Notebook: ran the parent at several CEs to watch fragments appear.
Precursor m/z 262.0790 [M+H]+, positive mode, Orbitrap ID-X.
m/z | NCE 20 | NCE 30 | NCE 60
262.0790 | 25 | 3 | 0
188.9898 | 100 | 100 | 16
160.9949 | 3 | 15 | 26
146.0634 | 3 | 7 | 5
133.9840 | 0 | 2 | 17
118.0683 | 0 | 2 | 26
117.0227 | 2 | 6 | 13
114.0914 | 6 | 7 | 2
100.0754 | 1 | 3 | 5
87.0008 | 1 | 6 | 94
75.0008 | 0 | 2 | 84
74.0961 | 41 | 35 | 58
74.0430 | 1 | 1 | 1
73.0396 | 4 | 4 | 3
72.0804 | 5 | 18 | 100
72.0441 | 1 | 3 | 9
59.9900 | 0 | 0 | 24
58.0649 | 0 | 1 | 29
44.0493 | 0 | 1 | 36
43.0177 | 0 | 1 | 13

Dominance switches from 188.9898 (C4H5N4OS2+) to 72.0804 (C4H10N+) across the collision energy range.
1. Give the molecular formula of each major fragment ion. 188.9898 C4H5N4OS2+, 160.9949 C3H5N4S2+, 133.9840 C2H4N3S2+, 118.0683 C5H12NS+, 117.0227 C2H5N4S+, 74.0961 C4H12N+, 72.0804 C4H10N+, 58.0649 C3H8N+
2. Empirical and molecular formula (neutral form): C8H15N5OS2
3. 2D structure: CCN(CC)C(=O)CSc1n[nH]c(=S)n1N
